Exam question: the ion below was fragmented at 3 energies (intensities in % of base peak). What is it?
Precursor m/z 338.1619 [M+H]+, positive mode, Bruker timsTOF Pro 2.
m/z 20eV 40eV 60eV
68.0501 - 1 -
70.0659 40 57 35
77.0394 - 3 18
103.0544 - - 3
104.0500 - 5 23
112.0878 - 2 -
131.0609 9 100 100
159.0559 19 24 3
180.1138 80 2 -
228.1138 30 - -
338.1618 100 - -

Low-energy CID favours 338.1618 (C18H20N5O2+), whereas high-energy CID favours 131.0609 (C8H7N2+).
- Exercise: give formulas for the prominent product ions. 228.1138 C13H14N3O+; 180.1138 C9H14N3O+; 159.0559 C9H7N2O+; 131.0609 C8H7N2+; 77.0394 C6H5+; 70.0659 C4H8N+
- What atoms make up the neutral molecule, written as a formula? C18H19N5O2
- Assigned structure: O=C(Cc1n[nH]c2ccccc12)N1CCCC1c1noc(C2CC2)n1
